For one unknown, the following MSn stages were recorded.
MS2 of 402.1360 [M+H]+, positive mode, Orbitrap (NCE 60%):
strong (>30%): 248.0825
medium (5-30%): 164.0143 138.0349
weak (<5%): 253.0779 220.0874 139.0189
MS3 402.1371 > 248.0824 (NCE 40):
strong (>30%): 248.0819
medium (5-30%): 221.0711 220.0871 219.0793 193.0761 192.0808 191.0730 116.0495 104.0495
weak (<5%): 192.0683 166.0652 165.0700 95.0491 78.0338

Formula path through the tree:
C22H17FN5O2+ -(C7H7FN2O)-> C15H10N3O+
Neutral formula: C22H16FN5O2. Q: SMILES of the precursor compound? NC(=O)c1cc(NC(=O)c2cn(-c3ccccc3)nc2-c2ccncc2)ccc1F.
